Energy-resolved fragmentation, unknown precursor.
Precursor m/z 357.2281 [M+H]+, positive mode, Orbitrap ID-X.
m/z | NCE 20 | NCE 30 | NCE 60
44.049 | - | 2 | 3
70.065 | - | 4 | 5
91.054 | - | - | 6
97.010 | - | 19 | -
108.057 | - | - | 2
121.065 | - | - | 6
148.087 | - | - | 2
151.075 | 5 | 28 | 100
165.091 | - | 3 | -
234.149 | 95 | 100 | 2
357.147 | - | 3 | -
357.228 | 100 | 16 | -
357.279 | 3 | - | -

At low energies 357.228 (C20H29N4O2+) dominates the spectrum; 151.075 (C9H11O2+) does so at high energies.
Formula: C20H28N4O2
Smiles: COc1cc(CN2CCCC(N(C)c3ncc(C)cn3)C2)cc(OC)c1
Name: N-{1-[(3,5-dimethoxyphenyl)methyl]piperidin-3-yl}-N,5-dimethylpyrimidin-2-amine
